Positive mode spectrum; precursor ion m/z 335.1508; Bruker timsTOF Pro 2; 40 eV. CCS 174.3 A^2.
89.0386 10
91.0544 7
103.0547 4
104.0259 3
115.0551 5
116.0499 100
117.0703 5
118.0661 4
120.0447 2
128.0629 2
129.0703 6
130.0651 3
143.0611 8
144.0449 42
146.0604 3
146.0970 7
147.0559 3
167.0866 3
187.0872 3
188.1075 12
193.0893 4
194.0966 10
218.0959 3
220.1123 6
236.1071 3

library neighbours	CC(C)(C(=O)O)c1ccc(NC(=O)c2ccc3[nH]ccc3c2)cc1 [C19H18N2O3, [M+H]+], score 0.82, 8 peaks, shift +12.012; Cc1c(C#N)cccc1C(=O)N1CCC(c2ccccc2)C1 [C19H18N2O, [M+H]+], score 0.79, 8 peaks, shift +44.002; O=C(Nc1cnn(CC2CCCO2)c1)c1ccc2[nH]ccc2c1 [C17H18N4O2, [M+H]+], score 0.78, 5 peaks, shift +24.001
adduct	[M+H]+
neutral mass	334.1430
formula	C19H18N4O2
fragments	194.0966 C14H12N+, 144.0449 C9H6NO+, 116.0499 C8H6N+, 91.0544 C7H7+, 89.0386 C7H5+
smiles	O=C(c1ccccc1-n1ccnn1)N1CCOC(c2ccccc2)C1
